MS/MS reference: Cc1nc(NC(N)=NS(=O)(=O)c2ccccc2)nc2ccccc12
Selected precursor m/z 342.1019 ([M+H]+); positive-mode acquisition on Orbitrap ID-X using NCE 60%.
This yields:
intense [over 30%]: 95.049	105.044
moderate [5 to 30%]: 53.038	77.038 [C6H5+]	141.000 [C6H5O2S+]	160.087 [C9H10N3+]	184.074 [C10H8N4+]
faint [up to 5%]: 161.071
